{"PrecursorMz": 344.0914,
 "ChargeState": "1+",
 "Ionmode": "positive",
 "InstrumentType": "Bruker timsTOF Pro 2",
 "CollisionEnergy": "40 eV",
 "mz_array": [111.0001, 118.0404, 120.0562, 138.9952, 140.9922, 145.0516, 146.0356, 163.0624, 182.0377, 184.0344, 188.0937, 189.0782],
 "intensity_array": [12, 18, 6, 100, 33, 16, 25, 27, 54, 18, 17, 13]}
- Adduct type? [M+H]+
- What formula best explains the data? C16H14ClN5O2
- Suggested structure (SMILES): C(=O)(NCCNC(=O)c1nccn2ccnc12)c1ccc(Cl)cc1
- Identity: 4-chloro-N-[2-({imidazo[1,2-a]pyrazin-8-yl}formamido)ethyl]benzamide
